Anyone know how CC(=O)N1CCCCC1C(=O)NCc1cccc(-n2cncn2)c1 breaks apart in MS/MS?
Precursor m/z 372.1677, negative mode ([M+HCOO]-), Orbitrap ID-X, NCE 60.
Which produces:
+++ >30%:
44.9977, 146.0718, 257.1403
++ 5-30%:
68.0249, 117.0453, 144.0562, 152.0711, 284.1512
+ <5%:
130.0532, 158.0718
